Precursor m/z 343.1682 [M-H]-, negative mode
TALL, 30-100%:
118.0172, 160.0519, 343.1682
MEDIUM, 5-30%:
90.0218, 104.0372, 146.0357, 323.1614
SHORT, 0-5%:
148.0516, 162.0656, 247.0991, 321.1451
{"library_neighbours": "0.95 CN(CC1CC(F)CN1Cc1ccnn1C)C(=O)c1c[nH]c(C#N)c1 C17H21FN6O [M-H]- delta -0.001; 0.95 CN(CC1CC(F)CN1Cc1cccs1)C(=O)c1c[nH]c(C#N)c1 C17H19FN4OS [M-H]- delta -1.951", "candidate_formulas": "C15H31F2O2PS (+1.3 ppm), C17H21FN6O (-1.8 ppm), C9H28N8O2S2 (-6.4 ppm); 52 CHNOPSFCl formulas within 10 ppm", "formula": "C17H21FN6O", "groups": "amide; tertiary amine; nitrile; pyrrolidine; imidazole", "smiles": "CN(CC1CC(F)CN1Cc1nccn1C)C(=O)c1c[nH]c(C#N)c1", "instrument": "Bruker timsTOF Pro 2", "collision_energy": "40 eV", "ccs": "191.3"}
